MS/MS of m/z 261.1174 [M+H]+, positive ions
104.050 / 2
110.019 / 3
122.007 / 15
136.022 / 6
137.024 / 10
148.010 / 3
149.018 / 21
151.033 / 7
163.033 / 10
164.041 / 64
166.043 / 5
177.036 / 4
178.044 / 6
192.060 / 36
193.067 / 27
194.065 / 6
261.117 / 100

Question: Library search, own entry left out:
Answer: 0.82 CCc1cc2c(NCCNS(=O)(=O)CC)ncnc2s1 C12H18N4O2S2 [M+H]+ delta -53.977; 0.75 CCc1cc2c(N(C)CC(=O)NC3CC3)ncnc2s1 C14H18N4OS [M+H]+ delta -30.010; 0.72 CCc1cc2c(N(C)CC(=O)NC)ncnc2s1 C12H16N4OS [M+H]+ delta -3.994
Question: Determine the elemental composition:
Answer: C13H16N4S
Question: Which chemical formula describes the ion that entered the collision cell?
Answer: C13H17N4S+
Question: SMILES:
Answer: CCc1cc2c(NCC(C)(C)C#N)ncnc2s1
Question: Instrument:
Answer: Bruker timsTOF Pro 2
Question: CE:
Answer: stepped 20/40/60 eV
Question: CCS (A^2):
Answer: 162.8
